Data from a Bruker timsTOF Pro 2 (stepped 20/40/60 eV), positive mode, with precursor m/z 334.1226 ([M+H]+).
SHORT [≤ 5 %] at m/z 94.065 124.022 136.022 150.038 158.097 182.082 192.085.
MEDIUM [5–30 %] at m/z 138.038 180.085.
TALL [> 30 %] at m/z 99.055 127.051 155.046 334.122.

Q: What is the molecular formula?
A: C16H19N3O3S
Q: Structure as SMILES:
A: CC1CCN(C(=O)CN2C(=O)CN(C)C2=O)c2ccccc2S1
